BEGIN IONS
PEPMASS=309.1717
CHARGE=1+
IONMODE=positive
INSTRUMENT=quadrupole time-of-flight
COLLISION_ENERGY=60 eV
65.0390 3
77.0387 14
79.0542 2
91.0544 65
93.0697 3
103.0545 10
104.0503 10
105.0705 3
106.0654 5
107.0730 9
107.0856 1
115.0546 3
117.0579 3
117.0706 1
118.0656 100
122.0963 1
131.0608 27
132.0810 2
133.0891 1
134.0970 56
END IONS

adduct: [M+H]+
formula: C18H20N4O
smiles: CN(C)c1ccccc1CNC(=O)Cn1ncc2ccccc21
